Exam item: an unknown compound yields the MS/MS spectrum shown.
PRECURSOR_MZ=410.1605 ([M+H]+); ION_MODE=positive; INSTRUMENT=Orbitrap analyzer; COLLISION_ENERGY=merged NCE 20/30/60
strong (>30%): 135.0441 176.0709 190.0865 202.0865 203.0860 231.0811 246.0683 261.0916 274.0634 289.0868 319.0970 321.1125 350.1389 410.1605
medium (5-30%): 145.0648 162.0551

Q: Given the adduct [M+H]+, what is the neutral mass? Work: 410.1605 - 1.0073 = 409.1532 Da.
Even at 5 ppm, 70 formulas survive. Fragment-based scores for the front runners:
C16H23N7O4S 0.0 ppm, 92%
C23H23NO6 +1.7 ppm, 100%
C13H21F2N7O6 +2.7 ppm, 94%
The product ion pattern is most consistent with C23H23NO6 (mass error +1.7 ppm, RDBE 13).
Reading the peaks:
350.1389 C21H20NO4+, loss of acetic acid (C2H4O2)
321.1125 C20H17O4+, loss of C3H7NO2
319.0970 C20H15O4+, loss of C3H9NO2
289.0868 C19H13O3+, loss of C4H11NO3
261.0916 C18H13O2+, loss of C5H11NO4
246.0683 C17H10O2+, loss of C6H14NO4
202.0865 C12H12NO2+, loss of C11H12O4
190.0865 C11H12NO2+, loss of C12H12O4
135.0441 C8H7O2+, loss of C15H17NO4; methylenedioxybenzyl or methoxybenzoyl
Annotated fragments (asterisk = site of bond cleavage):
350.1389 *C1Cc2cc3c(cc2C2N(C)Cc4c(ccc5c4OCO5)C12C)OCO3
202.0865 *C1N(C)Cc2c(ccc3c2OCO3)C1(*)C
Answer: Acetylcorynoline; C23H23NO6; CC(=O)OC1Cc2cc3c(cc2C2N(C)Cc4c(ccc5c4OCO5)C12C)OCO3
Natural-product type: Alkaloids; Tyrosine alkaloids; Isoquinoline alkaloids
